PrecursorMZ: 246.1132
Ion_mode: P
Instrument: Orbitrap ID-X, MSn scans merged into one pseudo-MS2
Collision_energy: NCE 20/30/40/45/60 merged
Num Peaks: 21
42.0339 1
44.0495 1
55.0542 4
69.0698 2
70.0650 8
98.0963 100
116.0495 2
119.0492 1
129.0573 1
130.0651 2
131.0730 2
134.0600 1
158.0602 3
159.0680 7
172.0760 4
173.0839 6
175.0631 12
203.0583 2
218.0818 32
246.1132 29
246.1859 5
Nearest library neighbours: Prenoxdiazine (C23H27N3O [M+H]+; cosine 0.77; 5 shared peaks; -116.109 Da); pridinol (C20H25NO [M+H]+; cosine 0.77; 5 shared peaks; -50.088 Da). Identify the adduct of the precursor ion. [M]+. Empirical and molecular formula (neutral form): C14H16NO3+. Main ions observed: 218.0818 C12H12NO3+, 175.0631 C10H9NO2+, 173.0839 C11H11NO+, 172.0760 C11H10NO+, 159.0680 C10H9NO+. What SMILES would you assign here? CCOC(=O)C[n+]1cccc2cc(OC)ccc21.
